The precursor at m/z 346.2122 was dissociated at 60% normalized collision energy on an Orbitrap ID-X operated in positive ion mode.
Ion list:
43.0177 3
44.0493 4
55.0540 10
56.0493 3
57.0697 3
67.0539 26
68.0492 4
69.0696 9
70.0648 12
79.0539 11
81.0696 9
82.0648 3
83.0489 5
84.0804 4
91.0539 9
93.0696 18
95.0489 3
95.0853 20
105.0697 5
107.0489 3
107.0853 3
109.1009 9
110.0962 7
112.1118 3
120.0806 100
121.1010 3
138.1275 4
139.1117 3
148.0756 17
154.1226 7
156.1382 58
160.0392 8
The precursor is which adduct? [M+H]+. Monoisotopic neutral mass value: 345.2052. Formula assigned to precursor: C19H28N3O3+. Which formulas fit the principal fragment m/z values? 156.1382 C9H18NO+; 120.0806 C8H10N+; 67.0539 C5H7+. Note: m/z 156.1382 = C9H18NO+. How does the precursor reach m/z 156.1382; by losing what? C10H10N2O2. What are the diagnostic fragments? 91.0539 = benzyl/tropylium, 70.0648 = pyrrolinium (proline/pyrrolidine immonium). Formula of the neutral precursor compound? C19H27N3O3. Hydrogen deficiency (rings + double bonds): 8. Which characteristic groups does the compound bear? amide, urea, benzene ring, pyrrolidine. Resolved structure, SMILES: CNC(=O)c1ccc(CNC(=O)N2CCC(C3CCOCC3)C2)cc1.
